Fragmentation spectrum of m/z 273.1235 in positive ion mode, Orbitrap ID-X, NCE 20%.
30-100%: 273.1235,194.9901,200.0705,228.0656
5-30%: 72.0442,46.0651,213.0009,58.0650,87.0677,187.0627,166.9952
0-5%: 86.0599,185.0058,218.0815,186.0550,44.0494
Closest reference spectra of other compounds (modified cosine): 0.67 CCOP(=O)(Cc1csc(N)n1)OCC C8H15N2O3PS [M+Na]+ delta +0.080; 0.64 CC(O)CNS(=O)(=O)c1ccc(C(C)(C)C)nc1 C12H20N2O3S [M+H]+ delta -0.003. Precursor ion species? [M+H]+. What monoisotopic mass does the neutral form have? 272.1161. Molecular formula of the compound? C15H16N2O3. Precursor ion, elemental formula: C15H17N2O3+. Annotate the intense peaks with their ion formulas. 228.0656 C13H10NO3+; 200.0705 C12H10NO2+; 187.0627 C11H9NO2+; 87.0677 C4H9NO+; 86.0599 C4H8NO+; 72.0442 C3H6NO+; 58.0650 C3H8N+; 46.0651 C2H8N+. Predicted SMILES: CN(C)C(=O)COc1ccc(Oc2ccccn2)cc1.
